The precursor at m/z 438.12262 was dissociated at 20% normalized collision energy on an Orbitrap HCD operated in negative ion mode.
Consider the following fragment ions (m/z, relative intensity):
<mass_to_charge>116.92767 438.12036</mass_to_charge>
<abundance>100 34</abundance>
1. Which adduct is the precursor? [M-H]-
2. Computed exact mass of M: 439.1299
3. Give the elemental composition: C23H22ClN3O4
